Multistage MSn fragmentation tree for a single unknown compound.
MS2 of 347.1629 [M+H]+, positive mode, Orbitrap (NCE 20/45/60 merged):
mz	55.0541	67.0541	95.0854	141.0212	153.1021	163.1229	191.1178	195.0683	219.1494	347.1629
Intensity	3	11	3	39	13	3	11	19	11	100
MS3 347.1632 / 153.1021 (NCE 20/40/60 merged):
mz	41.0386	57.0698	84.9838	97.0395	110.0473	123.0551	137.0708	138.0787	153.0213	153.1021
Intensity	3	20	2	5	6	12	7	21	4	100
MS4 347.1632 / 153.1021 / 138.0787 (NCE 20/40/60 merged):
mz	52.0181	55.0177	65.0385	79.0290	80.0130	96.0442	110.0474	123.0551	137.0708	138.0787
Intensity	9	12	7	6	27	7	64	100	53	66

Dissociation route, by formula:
C18H24ClN4O+, minus C10H11ClN2 gives C8H13N2O+, minus CH3 gives C7H10N2O+
Formula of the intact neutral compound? C18H23ClN4O
Report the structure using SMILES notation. CC(C)(C)c1ccc(=O)n(C2CCN(c3ccncc3Cl)CC2)n1
